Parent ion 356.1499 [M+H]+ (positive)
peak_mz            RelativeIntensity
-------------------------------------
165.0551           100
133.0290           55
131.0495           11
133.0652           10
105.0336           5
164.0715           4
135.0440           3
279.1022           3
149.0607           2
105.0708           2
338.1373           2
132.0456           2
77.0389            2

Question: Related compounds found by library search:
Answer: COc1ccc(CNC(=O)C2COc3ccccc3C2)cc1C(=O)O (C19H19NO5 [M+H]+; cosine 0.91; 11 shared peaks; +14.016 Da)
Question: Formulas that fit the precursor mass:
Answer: C20H21NO5 (+1.8 ppm), C12H25N3O7S (+3.7 ppm), C10H19F6N5O2 (-4.7 ppm); 64 CHNOPSFCl formulas within 10 ppm
Question: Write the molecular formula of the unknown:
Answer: C20H21NO5
Question: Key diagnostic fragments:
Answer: 135.0440 = methylenedioxybenzyl or methoxybenzoyl; 105.0336 = benzoyl
Question: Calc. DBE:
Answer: 11
Question: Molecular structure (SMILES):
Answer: COc1ccc(CNC(=O)CC2CCOc3ccccc32)cc1C(=O)O
Question: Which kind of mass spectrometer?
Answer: Bruker timsTOF Pro 2
Question: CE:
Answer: 40 eV
Question: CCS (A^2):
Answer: 178.8
